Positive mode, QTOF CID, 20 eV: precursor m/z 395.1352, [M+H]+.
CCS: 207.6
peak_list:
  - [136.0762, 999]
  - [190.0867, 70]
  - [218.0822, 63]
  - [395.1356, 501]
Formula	C20H18N4O5
Precursor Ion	C20H19N4O5+
Fragments	218.0822 C12H12NO3+, 190.0867 C11H12NO2+, 136.0762 C8H10NO+
Smiles	COc1ccc(N2CC(C(=O)Nc3ccc(-c4noc(=O)[nH]4)cc3)CC2=O)cc1
